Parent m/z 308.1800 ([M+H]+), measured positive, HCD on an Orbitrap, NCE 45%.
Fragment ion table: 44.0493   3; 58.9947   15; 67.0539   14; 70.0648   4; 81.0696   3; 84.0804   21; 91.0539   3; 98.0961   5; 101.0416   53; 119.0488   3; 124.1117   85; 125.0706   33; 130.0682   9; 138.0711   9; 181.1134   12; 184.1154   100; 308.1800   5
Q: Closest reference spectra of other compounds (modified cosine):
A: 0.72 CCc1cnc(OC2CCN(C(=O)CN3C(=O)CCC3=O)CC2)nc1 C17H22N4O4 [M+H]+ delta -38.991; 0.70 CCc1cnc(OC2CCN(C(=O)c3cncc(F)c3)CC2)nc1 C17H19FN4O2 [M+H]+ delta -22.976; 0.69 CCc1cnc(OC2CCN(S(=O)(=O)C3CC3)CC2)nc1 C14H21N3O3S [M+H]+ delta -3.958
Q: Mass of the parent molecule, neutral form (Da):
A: 307.1718
Q: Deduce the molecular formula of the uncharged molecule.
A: C16H25N3OS
Q: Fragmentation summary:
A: 184.1154 C10H18NS+; 124.1117 C8H14N+; 101.0416 C5H9S+
Q: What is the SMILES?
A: c1nc(OC2CCN(C3CCSCC3)CC2)ncc1CC
